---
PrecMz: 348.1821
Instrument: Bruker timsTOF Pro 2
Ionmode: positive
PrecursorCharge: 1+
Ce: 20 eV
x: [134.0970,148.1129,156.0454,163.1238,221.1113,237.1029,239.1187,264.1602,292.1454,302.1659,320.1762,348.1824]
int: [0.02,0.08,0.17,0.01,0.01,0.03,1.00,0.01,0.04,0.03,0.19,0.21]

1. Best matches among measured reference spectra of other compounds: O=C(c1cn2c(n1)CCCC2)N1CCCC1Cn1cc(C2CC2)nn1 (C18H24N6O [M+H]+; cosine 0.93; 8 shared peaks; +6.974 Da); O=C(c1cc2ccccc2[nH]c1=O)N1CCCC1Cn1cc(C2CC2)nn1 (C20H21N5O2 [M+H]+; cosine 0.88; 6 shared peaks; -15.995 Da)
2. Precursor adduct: [M+H]+
3. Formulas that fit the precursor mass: C12H23ClFN9 (-0.2 ppm), C20H21N5O (+0.6 ppm), C19H26ClN3O (-4.7 ppm), C9H23F2N7O5 (+5.6 ppm), C17H25N5OS (-9.1 ppm); 41 CHNOPSFCl formulas within 10 ppm
4. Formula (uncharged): C20H21N5O
5. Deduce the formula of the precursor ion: C20H22N5O+
6. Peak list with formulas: 239.1187 C15H15N2O+; 237.1029 C15H13N2O+; 156.0454 C10H6NO+
7. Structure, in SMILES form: O=C(c1cccc2cccnc12)N1CCCC1Cn1cc(C2CC2)nn1
